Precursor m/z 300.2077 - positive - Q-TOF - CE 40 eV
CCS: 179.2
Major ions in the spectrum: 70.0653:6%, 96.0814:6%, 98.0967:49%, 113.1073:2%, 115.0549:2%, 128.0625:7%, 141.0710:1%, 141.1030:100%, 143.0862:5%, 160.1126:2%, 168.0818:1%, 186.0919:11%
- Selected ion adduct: [M+H]+
- Formula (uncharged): C18H25N3O
- Propose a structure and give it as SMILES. CN1CCCC1CNC(=O)N1CCC=C(c2ccccc2)C1
